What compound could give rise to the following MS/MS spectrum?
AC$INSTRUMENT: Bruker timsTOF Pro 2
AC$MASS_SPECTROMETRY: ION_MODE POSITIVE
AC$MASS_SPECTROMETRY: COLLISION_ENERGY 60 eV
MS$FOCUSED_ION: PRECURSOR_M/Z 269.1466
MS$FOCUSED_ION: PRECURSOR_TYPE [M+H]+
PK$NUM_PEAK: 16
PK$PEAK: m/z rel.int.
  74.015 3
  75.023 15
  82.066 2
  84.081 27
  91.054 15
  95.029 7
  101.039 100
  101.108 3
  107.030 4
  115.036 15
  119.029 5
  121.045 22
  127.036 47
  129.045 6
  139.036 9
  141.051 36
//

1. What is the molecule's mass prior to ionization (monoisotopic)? 268.1387
2. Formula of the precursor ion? C14H19F2N2O+
3. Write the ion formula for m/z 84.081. C5H10N+
4. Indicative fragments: 91.054 = benzyl/tropylium
5. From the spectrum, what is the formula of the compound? C14H18F2N2O
6. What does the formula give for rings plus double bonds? 6
7. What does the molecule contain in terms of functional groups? amide; primary amine; benzene ring; pyrrolidine; aryl fluoride
8. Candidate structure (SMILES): NCC1CCN(C(=O)CCc2cccc(F)c2F)C1
